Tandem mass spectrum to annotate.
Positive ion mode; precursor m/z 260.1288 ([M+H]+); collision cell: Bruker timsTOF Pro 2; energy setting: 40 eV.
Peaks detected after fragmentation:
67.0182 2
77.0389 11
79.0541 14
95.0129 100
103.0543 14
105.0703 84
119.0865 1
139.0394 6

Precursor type [M+H]+; M(neutral) = 260.1288 - 1.0073 = 259.1215 Da.
Tolerance 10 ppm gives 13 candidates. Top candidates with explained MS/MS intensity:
C8H17N7OS 0.0 ppm, 99%
C15H17NO3 +2.6 ppm, 100%
C9H18N5O2P +6.6 ppm, 100%
C8H14FN7O2 +8.6 ppm, 100%
Tied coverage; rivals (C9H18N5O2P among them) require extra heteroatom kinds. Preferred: C15H17NO3, +2.6 ppm, RDBE 8.
The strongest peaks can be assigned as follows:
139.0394 C7H7O3+, loss of C8H11N
105.0703 C8H9+, loss of C7H9NO3
103.0543 C8H7+, loss of C7H11NO3
95.0129 C5H3O2+, loss of C10H15NO
79.0541 C6H7+, loss of C9H11NO3
77.0389 C6H5+, loss of C9H13NO3; phenyl
Matched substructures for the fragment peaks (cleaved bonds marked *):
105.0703 *CCc1ccccc1
103.0543 *CCc1ccccc1
95.0129 *C(=O)c1ccoc1
79.0541 *c1ccccc1
With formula C15H17NO3, the structure that explains the spectrum is O=C(c1ccoc1)N(CCO)CCc1ccccc1.
